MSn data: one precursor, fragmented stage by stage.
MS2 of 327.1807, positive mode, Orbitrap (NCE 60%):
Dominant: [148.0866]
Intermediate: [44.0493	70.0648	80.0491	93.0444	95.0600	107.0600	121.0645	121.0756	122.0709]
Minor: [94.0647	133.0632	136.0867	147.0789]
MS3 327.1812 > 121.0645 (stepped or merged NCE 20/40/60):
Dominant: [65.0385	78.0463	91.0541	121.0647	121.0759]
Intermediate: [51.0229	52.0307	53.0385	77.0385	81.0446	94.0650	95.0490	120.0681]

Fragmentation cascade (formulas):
C18H23N4O2+ -(C10H14N4O)-> C8H9O+
{"adduct": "[M+H]+", "formula": "C18H22N4O2", "smiles": "COc1cccc(CC(=O)N(C)C2CN(c3ccc(C)nn3)C2)c1"}
